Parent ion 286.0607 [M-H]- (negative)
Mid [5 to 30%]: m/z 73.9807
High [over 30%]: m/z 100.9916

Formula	C11H14ClN3O4
Fragments	100.9916 C3H2ClN2-
Smiles	O=C(CCn1cc(Cl)cn1)N1CCOCC1C(=O)O
Instrument	Bruker timsTOF Pro 2
Collision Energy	60 eV
Ccs	162.1
